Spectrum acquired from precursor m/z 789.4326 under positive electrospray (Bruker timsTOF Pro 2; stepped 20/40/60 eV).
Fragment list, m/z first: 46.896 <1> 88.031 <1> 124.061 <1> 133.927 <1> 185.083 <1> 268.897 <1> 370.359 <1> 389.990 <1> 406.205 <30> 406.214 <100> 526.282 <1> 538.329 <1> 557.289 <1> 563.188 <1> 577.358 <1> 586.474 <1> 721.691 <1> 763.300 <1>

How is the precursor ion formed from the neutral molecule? [2M+Na]+. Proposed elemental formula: C22H29N3O3. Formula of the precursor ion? C44H58N6NaO6+. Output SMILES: C(=O)(c1ccc(OC2CCCCC2)cc1)N1CCOC(c2cnn(CC)c2)C1.
